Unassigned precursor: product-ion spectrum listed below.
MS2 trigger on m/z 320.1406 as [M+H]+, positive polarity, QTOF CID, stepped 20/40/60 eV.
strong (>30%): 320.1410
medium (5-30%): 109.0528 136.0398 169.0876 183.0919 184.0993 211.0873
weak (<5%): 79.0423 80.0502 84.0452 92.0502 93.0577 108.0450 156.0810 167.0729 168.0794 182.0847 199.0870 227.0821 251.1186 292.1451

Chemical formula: C19H17N3O2. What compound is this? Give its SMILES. Cn1ccc(C(=O)Nc2ccc(Cc3ccncc3)cc2)cc1=O.
